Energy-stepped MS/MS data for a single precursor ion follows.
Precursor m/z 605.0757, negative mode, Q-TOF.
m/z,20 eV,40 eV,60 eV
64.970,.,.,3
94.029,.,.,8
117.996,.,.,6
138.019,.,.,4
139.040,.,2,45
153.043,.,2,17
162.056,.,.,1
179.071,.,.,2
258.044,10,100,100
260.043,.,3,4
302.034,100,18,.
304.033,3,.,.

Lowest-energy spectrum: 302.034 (C11H12NO7S-) on top. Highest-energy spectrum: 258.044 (C10H12NO5S-) on top.
Q: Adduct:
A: [2M-H]-
Q: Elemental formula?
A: C11H13NO7S
Q: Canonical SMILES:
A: COC(=O)c1cc(S(=O)(=O)N2CC(C(=O)O)C2)oc1C
Q: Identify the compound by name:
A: 1-{[4-(methoxycarbonyl)-5-methylfuran-2-yl]sulfonyl}azetidine-3-carboxylic acid
